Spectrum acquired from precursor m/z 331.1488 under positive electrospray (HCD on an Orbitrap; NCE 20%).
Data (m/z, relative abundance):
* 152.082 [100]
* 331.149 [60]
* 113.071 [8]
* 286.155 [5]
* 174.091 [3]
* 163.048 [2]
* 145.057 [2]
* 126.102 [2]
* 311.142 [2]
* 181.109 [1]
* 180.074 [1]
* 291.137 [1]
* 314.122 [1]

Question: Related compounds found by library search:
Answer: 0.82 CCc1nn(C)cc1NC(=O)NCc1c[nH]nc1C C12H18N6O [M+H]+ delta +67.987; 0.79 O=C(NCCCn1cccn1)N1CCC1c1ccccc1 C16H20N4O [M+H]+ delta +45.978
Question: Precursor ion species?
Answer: [M+H]+
Question: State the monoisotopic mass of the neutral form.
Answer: 330.1416
Question: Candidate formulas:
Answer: C13H17F3N6O (-0.2 ppm), C13H25F3N2S2 (+1.2 ppm), C26H18 (+2.0 ppm), C14H28ClFO3S (-5.0 ppm); 29 CHNOPSFCl formulas within 5 ppm
Question: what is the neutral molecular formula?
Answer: C13H17F3N6O
Question: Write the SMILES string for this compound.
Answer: CCc1nn(C)cc1NC(=O)NCc1cc(C(F)(F)F)nn1C
